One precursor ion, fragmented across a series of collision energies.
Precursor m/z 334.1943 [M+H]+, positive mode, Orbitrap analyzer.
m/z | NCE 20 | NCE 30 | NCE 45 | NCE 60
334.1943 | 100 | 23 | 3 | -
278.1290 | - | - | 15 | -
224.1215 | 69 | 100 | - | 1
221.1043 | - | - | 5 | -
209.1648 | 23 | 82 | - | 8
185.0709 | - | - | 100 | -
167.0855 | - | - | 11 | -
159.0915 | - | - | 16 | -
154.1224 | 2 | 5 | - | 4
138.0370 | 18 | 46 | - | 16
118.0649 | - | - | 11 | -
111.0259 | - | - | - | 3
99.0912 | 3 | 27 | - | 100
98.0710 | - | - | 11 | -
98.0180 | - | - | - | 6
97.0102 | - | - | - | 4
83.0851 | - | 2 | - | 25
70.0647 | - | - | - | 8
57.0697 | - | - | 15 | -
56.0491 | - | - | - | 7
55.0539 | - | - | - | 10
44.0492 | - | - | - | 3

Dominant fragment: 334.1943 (C18H28N3OS+) at low energy, 99.0912 (C5H11N2+) at high energy.
- Identify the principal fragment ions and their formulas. 224.1215 C11H18N3S+, 209.1648 C12H21N2O+, 138.0370 C7H8NS+, 118.0649 C8H8N+, 99.0912 C5H11N2+, 83.0851 C6H11+, 57.0697 C4H9+
- So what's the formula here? C18H27N3OS
- Translate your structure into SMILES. O=C(CC1CCCC1)N1CCN(Cc2nc(C3CC3)cs2)CC1
